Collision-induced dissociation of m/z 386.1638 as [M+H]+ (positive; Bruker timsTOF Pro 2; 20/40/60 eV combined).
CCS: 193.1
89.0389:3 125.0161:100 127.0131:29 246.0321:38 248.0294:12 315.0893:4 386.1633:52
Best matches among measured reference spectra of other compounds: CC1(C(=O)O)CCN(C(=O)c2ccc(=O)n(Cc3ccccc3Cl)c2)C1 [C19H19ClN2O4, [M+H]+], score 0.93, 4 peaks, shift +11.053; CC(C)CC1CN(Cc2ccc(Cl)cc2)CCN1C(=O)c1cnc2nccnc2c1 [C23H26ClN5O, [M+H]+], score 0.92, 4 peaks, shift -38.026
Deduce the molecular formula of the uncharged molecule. C21H24ClN3O2
Main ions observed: 315.0893 C17H16ClN2O2+; 246.0321 C13H9ClNO2+; 125.0161 C7H6Cl+
Translate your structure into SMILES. O=C(c1ccc(=O)n(Cc2ccccc2Cl)c1)N1CCC(N2CCCC2)C1
